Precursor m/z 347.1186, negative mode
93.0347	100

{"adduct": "[M-H]-", "neutral_mass": "348.1256", "formula": "C16H20N4O3S", "fragments": "93.0347 C6H5O-", "smiles": "CSc1nn(C)c(NC(=O)CCCOc2ccccc2)c1C(N)=O", "name": "1-methyl-3-(methylsulfanyl)-5-(4-phenoxybutanamido)-1H-pyrazole-4-carboxamide", "instrument": "Bruker timsTOF Pro 2", "collision_energy": "60 eV", "ccs": "188.2"}
